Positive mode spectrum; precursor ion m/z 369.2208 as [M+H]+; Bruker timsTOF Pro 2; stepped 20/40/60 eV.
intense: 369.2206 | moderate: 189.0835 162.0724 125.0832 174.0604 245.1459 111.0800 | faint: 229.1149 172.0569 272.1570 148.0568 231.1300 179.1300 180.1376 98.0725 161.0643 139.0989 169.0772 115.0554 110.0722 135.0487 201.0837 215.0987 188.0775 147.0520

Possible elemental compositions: C20H25FN6 (+2.9 ppm), C21H33ClO3 (+4.6 ppm), C10H29N10O3P (-7.2 ppm); 45 CHNOPSFCl formulas within 10 ppm. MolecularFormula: C20H25FN6. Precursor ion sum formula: C20H26FN6+. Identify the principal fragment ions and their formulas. 189.0835 C11H10FN2+, 174.0604 C10H7FN2+, 125.0832 C5H9N4+. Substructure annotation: tertiary amine; benzene ring; pyrazole; aryl fluoride. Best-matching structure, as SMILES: CCc1nc(CN2Cc3cnn(-c4ccc(F)cc4)c3CC(C)(C)C2)n[nH]1.
